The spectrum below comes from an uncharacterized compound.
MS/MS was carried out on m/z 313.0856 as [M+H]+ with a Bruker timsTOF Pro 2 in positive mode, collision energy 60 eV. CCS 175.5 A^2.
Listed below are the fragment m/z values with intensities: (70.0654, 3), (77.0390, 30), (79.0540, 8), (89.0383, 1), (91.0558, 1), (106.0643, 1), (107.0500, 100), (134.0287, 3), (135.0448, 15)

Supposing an [M+H]+ ion, M works out to 313.0856 - 1.0073 = 312.0783 Da.
Mass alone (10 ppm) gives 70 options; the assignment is C13H16N2O5S, error +1.1 ppm, RDBE 7.
Observed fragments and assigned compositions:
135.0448 C8H7O2+, loss of C5H10N2O3S
134.0287 C4H8NO2S+, loss of C9H9NO3
107.0500 C7H7O+, loss of C6H10N2O4S
79.0540 C6H7+, loss of C7H10N2O5S
77.0390 C6H5+, loss of C7H12N2O5S; phenyl
Putative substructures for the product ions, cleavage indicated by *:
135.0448 *Cc1ccc(C(=O)O)cc1
134.0287 *CN1CCCS1(=O)=O
107.0500 *C(=O)c1ccc(*)cc1
79.0540 *c1ccc(*)cc1
Confirmed: C1CCS(=O)(=O)N1CC(=O)NCc1ccc(C(=O)O)cc1 (C13H16N2O5S).
